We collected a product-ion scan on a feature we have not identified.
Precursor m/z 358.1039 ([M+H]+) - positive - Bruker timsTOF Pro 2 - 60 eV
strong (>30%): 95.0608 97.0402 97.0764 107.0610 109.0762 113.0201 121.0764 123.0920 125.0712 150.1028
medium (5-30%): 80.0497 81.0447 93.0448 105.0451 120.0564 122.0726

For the [M+H]+ case the neutral comes to 358.1039 - 1.0073 = 357.0966 Da.
Accurate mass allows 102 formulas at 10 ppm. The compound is C15H17F2N3O3S (+2.1 ppm, 8 rings plus double bonds).
The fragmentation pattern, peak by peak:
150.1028 C8H12N3+, loss of C7H6F2O3S
125.0712 C6H9N2O+, loss of C9H9F2NO2S
123.0920 C7H11N2+, loss of C8H7F2NO3S
113.0201 C6H3F2+, loss of C9H15N3O3S
97.0764 C5H9N2+, loss of C10H9F2NO3S
97.0402 C4H5N2O+, loss of C11H13F2NO2S
95.0608 C5H7N2+, loss of C10H11F2NO3S
The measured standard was 4-(2,5-difluorobenzenesulfonyl)-2-(1-ethyl-1H-pyrazol-4-yl)morpholine (C15H17F2N3O3S), SMILES CCn1cc(C2CN(S(=O)(=O)c3cc(F)ccc3F)CCO2)cn1.
WARNING: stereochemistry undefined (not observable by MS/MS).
